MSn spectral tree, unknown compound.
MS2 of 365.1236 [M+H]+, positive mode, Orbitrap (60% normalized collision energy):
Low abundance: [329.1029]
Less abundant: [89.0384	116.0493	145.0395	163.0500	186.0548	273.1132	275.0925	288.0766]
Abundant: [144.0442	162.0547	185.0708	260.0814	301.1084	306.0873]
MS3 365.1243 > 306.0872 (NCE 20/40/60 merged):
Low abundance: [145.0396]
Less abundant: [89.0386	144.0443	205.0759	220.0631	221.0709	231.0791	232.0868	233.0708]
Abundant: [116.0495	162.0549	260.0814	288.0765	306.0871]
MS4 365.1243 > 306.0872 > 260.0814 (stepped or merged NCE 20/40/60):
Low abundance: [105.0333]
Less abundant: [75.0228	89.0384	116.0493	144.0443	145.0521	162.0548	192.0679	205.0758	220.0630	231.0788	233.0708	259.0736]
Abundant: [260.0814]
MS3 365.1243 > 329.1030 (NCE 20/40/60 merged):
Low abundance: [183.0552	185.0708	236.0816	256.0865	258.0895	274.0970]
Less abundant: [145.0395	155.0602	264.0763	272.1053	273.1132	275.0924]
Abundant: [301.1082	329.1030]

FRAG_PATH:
C19H17N4O4+ -(H4O2)-> C19H13N4O2+
{"formula": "C19H16N4O4", "smiles": "Cc1cc(Nc2ccccc2C(=O)O)nc(Nc2cccc(C(=O)O)c2)n1"}
